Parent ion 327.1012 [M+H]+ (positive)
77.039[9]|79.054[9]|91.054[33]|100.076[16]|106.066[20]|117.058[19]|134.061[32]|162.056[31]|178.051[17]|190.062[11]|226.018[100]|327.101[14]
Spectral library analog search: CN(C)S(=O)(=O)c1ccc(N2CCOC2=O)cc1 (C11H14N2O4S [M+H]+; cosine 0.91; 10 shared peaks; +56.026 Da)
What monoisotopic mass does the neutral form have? 326.0936
Determine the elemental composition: C14H18N2O5S
Key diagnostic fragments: 77.039 = phenyl
What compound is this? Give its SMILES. CC1COCCN1S(=O)(=O)c1ccc(N2CCOC2=O)cc1
Which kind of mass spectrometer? Bruker timsTOF Pro 2
Energy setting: stepped 20/40/60 eV
CCS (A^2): 172.3
